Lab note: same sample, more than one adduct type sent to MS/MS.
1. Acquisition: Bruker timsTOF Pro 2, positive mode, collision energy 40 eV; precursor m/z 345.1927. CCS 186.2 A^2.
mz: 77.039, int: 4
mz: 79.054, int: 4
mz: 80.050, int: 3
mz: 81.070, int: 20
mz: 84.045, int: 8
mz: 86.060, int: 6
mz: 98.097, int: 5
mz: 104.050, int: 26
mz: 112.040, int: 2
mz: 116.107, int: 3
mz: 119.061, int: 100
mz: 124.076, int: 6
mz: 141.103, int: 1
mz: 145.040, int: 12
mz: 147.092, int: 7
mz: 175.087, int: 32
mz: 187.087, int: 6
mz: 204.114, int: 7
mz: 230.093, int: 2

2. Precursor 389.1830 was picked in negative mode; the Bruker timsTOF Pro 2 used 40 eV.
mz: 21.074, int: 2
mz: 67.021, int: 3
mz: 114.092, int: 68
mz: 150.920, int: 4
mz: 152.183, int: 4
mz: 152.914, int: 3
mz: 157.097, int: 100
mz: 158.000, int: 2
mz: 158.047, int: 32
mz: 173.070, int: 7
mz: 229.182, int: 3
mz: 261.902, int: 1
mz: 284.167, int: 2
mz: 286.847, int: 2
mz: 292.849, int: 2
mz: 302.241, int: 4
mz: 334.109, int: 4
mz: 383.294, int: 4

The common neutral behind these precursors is 344.1854 from 345.1927 as [M+H]+, 344.1848 from 389.1830 as [M+HCOO]-.
Question: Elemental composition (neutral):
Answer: C18H24N4O3
Question: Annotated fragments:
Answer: from the [M+H]+ precursor, 175.087 C10H11N2O+; 145.040 C8H5N2O+; 119.061 C7H7N2+; 104.050 C7H6N+; 81.070 C6H9+
Question: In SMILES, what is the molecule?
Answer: CC(CNC(=O)NCC1CCC(O)C1)c1nc(-c2ccccc2)no1
